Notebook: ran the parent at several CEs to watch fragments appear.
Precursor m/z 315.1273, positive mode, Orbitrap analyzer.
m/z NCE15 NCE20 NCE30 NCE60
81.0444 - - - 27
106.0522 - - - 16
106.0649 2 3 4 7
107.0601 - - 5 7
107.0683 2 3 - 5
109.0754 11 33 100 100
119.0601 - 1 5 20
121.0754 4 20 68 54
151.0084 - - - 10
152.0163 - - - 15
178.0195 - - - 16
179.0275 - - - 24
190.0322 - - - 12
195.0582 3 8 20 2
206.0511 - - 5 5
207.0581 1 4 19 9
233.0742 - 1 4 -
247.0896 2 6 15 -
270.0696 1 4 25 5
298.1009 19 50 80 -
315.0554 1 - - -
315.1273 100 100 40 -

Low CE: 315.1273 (C16H19N4OS+) most intense. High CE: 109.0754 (C6H9N2+) most intense.
{"adduct": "[M+H]+", "fragments": "298.1009 C16H16N3OS+, 270.0696 C14H12N3OS+, 247.0896 C13H15N2OS+, 207.0581 C10H11N2OS+, 195.0582 C9H11N2OS+, 190.0322 C10H8NOS+, 179.0275 C8H7N2OS+, 178.0195 C8H6N2OS+", "formula": "C16H18N4OS", "smiles": "CCOc1ccc2nc(N3CC(Cn4ccnc4)C3)sc2c1", "name": "6-ethoxy-2-{3-[(1H-imidazol-1-yl)methyl]azetidin-1-yl}-1,3-benzothiazole"}
